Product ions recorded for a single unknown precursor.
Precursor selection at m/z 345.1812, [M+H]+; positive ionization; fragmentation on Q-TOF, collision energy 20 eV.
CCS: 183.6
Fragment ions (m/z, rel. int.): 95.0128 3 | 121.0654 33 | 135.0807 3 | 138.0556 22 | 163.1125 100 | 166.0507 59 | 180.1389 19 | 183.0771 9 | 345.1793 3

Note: [M+H]+ assumed; M = 345.1812 - 1.0073 = 344.1739 Da.
Formula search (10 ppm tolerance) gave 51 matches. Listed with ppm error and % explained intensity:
C19H24N2O4 +0.9 ppm, 100%
C12H24N8O2S -1.1 ppm, 100%
C16H25FN2O5 -2.4 ppm, 100%
C14H25ClN6O2 +3.4 ppm, 100%
C13H25N6O3P +3.9 ppm, 100%
Rather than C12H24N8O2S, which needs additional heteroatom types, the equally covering C19H24N2O4 is selected (+0.9 ppm, RDBE 9).
The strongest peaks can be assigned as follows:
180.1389 C11H18NO+, loss of C8H7NO3
166.0507 C8H8NO3+, loss of C11H17NO
163.1125 C11H15O+, loss of C8H10N2O3
138.0556 C7H8NO2+, loss of C12H17NO2
121.0654 C8H9O+, loss of C11H16N2O3
Pretty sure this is COc1ccccc1CC(C)(C)NC(=O)C(C)NC(=O)c1ccoc1 - formula checks out as C19H24N2O4.
